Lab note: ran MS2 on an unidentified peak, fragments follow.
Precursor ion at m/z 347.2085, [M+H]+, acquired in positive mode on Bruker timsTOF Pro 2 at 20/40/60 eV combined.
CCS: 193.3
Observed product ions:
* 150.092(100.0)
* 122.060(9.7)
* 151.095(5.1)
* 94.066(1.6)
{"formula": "C18H26N4O3", "smiles": "CCn1c(C)cc(C(=O)NCC2CC(c3nc(C)no3)CC2O)c1C"}
